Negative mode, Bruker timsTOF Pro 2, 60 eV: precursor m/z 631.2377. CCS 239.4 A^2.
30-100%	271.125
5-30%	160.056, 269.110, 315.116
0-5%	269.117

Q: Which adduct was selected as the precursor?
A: [2M-H]-
Q: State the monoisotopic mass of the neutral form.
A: 316.1223
Q: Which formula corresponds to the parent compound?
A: C17H17FN2O3
Q: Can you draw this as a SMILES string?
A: Cc1nc2cc(F)ccc2cc1C(=O)N1CCCCC1C(=O)O
